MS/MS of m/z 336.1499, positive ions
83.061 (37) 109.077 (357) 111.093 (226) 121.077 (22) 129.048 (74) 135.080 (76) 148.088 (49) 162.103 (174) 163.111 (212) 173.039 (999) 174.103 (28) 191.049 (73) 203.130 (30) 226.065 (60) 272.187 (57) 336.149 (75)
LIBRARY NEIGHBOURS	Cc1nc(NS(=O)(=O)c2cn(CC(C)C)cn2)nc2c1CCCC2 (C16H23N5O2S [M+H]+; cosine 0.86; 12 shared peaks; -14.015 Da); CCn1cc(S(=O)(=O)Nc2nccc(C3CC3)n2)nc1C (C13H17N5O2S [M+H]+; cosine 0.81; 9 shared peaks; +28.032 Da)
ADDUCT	[M+H]+
NEUTRAL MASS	335.1416
FORMULA	C15H21N5O2S
SMILES	CCn1c(S(=O)(=O)Nc2nc(C)c3c(n2)CCCC3)cnc1C
INSTRUMENT	Bruker timsTOF Pro 2
COLLISION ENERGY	40 eV
CCS	178.4
